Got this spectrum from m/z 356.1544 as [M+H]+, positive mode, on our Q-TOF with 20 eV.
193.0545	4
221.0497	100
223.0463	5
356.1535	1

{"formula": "C18H21N5OS", "fragments": "221.0497 C9H9N4OS+, 193.0545 C8H9N4S+", "smiles": "CCN(Cc1ccccc1)C(=O)C(C)Sc1ncnc2c1cnn2C", "name": "N-benzyl-N-ethyl-2-({1-methyl-1H-pyrazolo[3,4-d]pyrimidin-4-yl}sulfanyl)propanamide"}
